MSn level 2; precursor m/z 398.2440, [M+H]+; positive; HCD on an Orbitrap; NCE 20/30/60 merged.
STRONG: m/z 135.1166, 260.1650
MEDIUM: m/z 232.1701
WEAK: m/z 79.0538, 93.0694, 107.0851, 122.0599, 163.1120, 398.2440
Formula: C23H31N3O3
Smiles: C12(C(=O)N3CCCC3C(=O)NCc3ccc(OC)nc3)CC3CC(CC(C3)C1)C2
